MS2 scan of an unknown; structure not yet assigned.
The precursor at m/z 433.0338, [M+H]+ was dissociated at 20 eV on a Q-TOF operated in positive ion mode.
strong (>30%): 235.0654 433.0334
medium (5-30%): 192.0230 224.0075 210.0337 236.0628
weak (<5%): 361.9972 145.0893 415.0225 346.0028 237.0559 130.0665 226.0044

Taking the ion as [M+H]+, the neutral mass is 433.0338 - 1.0073 = 432.0265 Da.
The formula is C18H17BrN4O2S (+2.2 ppm, RDBE 12).
Explaining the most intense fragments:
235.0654 C10H11N4OS+, loss of C8H7BrO
224.0075 C10H11BrN+, loss of C8H7N3O2S
192.0230 C8H6N3OS+, loss of C10H12BrNO
145.0893 C10H11N+, loss of C8H7BrN3O2S
Fragments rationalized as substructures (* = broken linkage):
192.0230 *C(=O)c1csc(-c2cnn(C)c2)n1
Everything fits 2-(4-bromophenyl)-4-[2-(1-methyl-1H-pyrazol-4-yl)-1,3-thiazole-4-carbonyl]morpholine, C18H17BrN4O2S, SMILES Cn1cc(-c2nc(C(=O)N3CCOC(c4ccc(Br)cc4)C3)cs2)cn1.
